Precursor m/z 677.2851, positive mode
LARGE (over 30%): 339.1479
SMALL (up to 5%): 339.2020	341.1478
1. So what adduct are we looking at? [2M+H]+
2. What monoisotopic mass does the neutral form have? 338.1397
3. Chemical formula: C17H23ClN2O3
4. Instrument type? Bruker timsTOF Pro 2
5. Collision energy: 20 eV
6. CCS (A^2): 265.6
